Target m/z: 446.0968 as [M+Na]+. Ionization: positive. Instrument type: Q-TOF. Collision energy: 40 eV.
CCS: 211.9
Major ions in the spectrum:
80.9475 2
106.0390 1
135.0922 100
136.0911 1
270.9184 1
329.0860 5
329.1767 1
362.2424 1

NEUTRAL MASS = 423.1074
FORMULA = C19H17ClF3N5O
SMILES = Cn1ncc2c1CCCC2Nc1cnn(-c2cccc(C(F)(F)F)c2)c(=O)c1Cl
